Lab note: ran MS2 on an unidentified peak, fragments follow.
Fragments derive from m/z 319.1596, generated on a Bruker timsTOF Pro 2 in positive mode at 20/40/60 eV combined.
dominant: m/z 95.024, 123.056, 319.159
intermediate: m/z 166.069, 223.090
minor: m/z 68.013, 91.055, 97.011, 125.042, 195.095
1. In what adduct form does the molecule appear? [M+H]+
2. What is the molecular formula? C16H22N4OS
3. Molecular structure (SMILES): CCn1cc(C(=O)N(C)CC2CCCc3sc(C)nc32)cn1
